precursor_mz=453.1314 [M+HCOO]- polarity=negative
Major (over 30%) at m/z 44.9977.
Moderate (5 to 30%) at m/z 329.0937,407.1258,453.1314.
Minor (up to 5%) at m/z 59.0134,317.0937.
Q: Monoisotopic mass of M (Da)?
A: 408.1340
Q: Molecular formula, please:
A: C21H25ClO6
Q: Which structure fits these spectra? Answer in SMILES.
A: CCOc1ccc(Cc2cc(C3OC(CO)C(O)C(O)C3O)ccc2Cl)cc1
Q: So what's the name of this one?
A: Dapagliflozin
Q: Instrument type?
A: Orbitrap ID-X, MSn scans merged into one pseudo-MS2
Q: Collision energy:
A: merged NCE 15/20/40/60
